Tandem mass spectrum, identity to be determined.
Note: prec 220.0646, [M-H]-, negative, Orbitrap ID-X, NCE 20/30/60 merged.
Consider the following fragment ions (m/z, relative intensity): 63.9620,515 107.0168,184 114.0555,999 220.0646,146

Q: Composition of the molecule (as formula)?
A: C8H15NO4S
Q: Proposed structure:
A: CCCS(=O)(=O)N1CCCC1C(=O)O
